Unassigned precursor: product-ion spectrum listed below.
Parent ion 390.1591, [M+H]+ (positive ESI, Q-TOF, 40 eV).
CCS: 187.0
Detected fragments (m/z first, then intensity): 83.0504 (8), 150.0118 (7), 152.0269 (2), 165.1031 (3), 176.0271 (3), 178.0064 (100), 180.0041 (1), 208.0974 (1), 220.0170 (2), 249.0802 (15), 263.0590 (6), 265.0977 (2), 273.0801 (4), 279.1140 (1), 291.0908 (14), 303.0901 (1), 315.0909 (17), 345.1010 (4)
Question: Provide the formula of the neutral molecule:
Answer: C20H24ClN3O3
Question: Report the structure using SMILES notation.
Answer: CCN1CCN(C(=O)c2c(-c3ccccc3Cl)noc2C)CC12CCOC2
Question: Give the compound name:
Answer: 9-[3-(2-chlorophenyl)-5-methyl-1,2-oxazole-4-carbonyl]-6-ethyl-2-oxa-6,9-diazaspiro[4.5]decane
